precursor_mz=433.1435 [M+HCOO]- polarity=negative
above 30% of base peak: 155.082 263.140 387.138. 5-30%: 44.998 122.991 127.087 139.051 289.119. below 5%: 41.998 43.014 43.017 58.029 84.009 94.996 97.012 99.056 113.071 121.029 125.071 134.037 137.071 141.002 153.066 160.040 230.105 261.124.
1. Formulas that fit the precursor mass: C18H26F2N2OS2 (-0.4 ppm), C12H28N4O6S2 (+0.7 ppm), C20H24N2O4S (-1.0 ppm), C13H18F6N6O (+1.7 ppm), C21H25O5P (+3.4 ppm); 62 CHNOPSFCl formulas within 5 ppm
2. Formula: C20H24N2O4S
3. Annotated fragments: 387.138 C20H23N2O4S-, 289.119 C15H17N2O4-, 263.140 C14H19N2O3-, 155.082 C7H11N2O2-, 139.051 C6H7N2O2-, 127.087 C6H11N2O-, 122.991 C6H3OS-, 113.071 C5H9N2O-
4. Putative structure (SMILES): COc1ccc(C(O)CNC(=O)C2CCCN2C(=O)Cc2cccs2)cc1
5. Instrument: Orbitrap ID-X
6. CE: stepped or merged NCE 15/20/60
